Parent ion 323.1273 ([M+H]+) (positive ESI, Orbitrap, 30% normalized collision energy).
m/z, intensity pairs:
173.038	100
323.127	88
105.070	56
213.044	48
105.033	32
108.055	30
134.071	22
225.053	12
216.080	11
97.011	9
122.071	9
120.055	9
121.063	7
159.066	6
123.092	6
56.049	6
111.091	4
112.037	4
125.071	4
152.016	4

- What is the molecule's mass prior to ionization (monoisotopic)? 322.1212
- Fragment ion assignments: 216.080 C8H14N3O2S+, 213.044 C7H9N4O2S+, 173.038 C6H9N2O2S+, 134.071 C7H8N3+, 108.055 C5H6N3+
- Lost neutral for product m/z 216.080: C5H5N3
- Proposed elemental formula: C13H18N6O2S
- Ring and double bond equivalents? 8
- Best-matching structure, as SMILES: c1cncc(N2CC(NS(=O)(=O)c3c(C)nn(C)c3C)C2)n1
